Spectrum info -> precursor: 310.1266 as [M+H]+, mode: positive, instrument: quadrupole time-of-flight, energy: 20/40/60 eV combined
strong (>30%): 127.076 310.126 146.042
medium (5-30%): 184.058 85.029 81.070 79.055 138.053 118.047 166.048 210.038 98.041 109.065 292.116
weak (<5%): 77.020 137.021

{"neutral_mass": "309.1188", "fragments": "184.058 C6H9F3NO2+, 166.048 C6H7F3NO+, 146.042 C6H6F2NO+, 138.053 C5H7F3N+, 127.076 C7H11O2+, 118.047 C5H6F2N+, 85.029 C4H5O2+, 81.070 C6H9+", "formula": "C13H18F3NO4", "rdbe": "4", "smiles": "O=C(CCC1CCCO1)N1CCC(C(=O)O)(C(F)(F)F)C1"}
